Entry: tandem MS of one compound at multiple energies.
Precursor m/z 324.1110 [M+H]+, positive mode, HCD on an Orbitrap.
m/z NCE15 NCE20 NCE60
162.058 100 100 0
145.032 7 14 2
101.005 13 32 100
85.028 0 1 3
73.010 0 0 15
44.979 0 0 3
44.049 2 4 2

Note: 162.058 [C6H12NO2S+] is the top peak at low CE, replaced by 101.005 [C4H5OS+] once the energy is high.
From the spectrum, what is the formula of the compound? C12H21NO7S. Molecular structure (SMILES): C(=O)(C=CSC)NCCOC1OC(CO)C(O)C(O)C1O. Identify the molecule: Entadamide-a-beta-d-glucopyranoside. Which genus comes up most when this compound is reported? Entada.
